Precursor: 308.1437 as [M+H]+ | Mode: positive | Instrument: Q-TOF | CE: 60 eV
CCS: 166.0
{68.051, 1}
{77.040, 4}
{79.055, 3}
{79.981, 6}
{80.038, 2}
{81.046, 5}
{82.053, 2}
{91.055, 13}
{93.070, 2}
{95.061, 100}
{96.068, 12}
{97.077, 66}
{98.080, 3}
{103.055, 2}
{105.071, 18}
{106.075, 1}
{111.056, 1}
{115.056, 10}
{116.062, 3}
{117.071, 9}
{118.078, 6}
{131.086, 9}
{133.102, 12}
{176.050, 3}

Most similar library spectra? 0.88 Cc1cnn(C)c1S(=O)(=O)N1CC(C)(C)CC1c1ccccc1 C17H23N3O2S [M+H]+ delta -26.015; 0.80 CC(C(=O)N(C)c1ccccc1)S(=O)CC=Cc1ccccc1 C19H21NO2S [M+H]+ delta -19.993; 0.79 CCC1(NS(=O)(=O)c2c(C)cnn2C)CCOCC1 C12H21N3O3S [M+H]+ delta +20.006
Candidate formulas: C23H17N (+1.1 ppm), C14H26ClNO2S (-2.8 ppm), C15H21N3O2S (+3.2 ppm), C8H21F3N5O2P (-6.7 ppm); 32 CHNOPSFCl formulas within 10 ppm
What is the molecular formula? C15H21N3O2S
Which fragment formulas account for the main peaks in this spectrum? 133.102 C10H13+, 131.086 C10H11+, 117.071 C9H9+, 115.056 C9H7+, 105.071 C8H9+, 97.077 C5H9N2+, 95.061 C5H7N2+, 91.055 C7H7+
Which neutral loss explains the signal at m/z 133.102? C5H9N3O2S
Diagnostic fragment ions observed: 91.055 = benzyl/tropylium; 77.040 = phenyl
How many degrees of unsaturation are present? 7
Which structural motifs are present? sulfonamide, benzene ring, pyrazole
Predicted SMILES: Cc1cccc(C(C)NS(=O)(=O)c2c(C)cnn2C)c1C
